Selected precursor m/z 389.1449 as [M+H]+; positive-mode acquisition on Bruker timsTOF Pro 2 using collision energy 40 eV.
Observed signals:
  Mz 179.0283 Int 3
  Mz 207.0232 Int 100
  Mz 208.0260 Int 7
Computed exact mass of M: 388.1369. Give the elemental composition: C19H21FN4O2S. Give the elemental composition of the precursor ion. C19H22FN4O2S+. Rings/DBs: 11. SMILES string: Cc1c(C(=O)NCC(c2cccc(F)c2)N(C)C)sc2ncn(C)c(=O)c12.
